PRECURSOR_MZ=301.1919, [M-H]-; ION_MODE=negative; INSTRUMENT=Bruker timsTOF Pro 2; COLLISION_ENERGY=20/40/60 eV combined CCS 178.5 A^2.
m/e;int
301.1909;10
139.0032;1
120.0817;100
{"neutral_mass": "302.1994", "candidate_formulas": "C8H24F2N8O2 (+0.5 ppm), C18H26N2O2 (-0.8 ppm), C11H26N8S (-3.1 ppm), C15H27FN2O3 (-4.6 ppm); 11 CHNOPSFCl formulas within 10 ppm", "formula": "C18H26N2O2", "fragments": "120.0817 C8H10N-", "smiles": "C1CC2(CO)CCC1CN2CC(=O)Nc1ccc(C)cc1C"}
